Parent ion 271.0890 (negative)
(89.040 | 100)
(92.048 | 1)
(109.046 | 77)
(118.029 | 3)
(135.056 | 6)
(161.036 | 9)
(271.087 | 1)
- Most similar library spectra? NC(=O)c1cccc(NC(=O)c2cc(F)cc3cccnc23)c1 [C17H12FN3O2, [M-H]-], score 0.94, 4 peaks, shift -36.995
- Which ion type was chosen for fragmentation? [M-H]-
- State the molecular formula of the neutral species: C15H13FN2O2
- Compute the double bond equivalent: 10
- Compound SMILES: C(=O)(Nc1cccc(C(N)=O)c1)c1cccc(F)c1C
- Chemical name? N-(3-carbamoylphenyl)-3-fluoro-2-methylbenzamide
- Instrument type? Bruker timsTOF Pro 2
- Which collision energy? 40 eV
- Collision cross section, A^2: 164.2
